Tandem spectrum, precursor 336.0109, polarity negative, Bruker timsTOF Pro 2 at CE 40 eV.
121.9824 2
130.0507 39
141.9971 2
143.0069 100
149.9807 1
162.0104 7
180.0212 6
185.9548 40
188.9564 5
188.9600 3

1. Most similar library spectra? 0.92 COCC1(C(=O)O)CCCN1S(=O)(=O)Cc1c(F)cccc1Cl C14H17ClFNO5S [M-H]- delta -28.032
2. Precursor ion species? [M-H]-
3. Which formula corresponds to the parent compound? C12H13ClFNO5S
4. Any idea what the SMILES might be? O=C(O)C1COCCN1S(=O)(=O)Cc1c(F)cccc1Cl
